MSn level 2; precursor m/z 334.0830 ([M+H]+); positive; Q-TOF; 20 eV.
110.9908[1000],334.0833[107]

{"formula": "C16H13F2N3OS", "fragments": "110.9908 C5H3OS+", "groups": "amide; aniline nitrogen; nitrile; benzene ring; piperazine; thiophene; aryl fluoride", "smiles": "C(#N)c1cc(F)c(N2CCN(C(=O)c3ccsc3)CC2)c(F)c1", "name": "3,5-difluoro-4-[4-(thiophene-3-carbonyl)piperazin-1-yl]benzonitrile"}
